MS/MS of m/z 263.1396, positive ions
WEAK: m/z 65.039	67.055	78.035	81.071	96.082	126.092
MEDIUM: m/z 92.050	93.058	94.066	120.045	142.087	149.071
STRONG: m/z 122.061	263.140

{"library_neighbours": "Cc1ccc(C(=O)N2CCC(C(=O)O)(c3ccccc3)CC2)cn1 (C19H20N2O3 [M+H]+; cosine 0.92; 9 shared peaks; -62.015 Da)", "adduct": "[M+H]+", "candidate_formulas": "C14H18N2O3 (+2.2 ppm), C9H18F4N2O2 (+7.2 ppm), C14H18F4 (-8.2 ppm), C14H21ClF2 (+8.9 ppm); 13 CHNOPSFCl formulas within 10 ppm", "formula": "C14H18N2O3", "smiles": "Cc1cncc(C(=O)N2CC(C(=O)O)CCC2C)c1", "instrument": "Bruker timsTOF Pro 2", "collision_energy": "stepped 20/40/60 eV", "ccs": "163.4"}
